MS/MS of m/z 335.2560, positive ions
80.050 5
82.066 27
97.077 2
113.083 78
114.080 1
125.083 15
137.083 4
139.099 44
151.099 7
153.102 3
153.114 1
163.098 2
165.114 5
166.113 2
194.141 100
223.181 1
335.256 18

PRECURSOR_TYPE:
[M+H]+
Possible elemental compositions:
C17H30N6O (+1.8 ppm), C15H35N4O2P (-3.1 ppm), C22H32F2 (+4.5 ppm); 14 CHNOPSFCl formulas within 10 ppm
Elemental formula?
C17H30N6O
Propose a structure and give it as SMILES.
C1CCC(CNC(=O)CN2CCN(c3nnc(C)n3C)CC2)CC1
Instrument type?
Bruker timsTOF Pro 2
CE:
40 eV
Collision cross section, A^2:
189.9
